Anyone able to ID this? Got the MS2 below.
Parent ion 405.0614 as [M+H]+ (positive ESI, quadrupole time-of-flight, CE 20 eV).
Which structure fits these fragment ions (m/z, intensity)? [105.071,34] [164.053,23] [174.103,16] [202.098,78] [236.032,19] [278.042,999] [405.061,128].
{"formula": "C18H17ClN4OS2", "smiles": "O=C(CSc1nnc(NCCc2ccccc2)s1)Nc1ccccc1Cl", "name": "N-(2-chlorophenyl)-2-({5-[(2-phenylethyl)amino]-1,3,4-thiadiazol-2-yl}sulfanyl)acetamide"}
